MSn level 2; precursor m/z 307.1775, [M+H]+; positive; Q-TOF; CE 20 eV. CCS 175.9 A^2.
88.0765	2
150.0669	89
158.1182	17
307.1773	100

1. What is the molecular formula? C15H22N4O3
2. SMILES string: Cc1cc(NC(=O)N2CC(C)OC3(CCOC3)C2)nnc1C
